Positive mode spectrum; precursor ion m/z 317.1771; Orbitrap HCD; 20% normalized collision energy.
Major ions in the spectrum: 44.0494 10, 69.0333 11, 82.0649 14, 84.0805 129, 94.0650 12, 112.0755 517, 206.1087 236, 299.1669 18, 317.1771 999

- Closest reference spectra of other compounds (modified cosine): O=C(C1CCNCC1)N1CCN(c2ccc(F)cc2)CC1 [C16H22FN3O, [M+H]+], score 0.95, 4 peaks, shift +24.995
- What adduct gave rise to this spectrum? [M+H]+
- Candidate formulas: C17H21FN4O (-0.4 ppm), C19H25ClN2 (-2.5 ppm), C16H28O4S (-3.2 ppm), C14H22F2N4O2 (-4.0 ppm); 13 CHNOPSFCl formulas within 5 ppm
- What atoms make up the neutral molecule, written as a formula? C17H21FN4O
- Assign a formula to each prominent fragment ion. 206.1087 C11H13FN3+, 112.0755 C6H10NO+, 84.0805 C5H10N+
- Predicted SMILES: Cc1cc(C)n(-c2ccc(NC(=O)C3CCN(C)C3)cc2F)n1
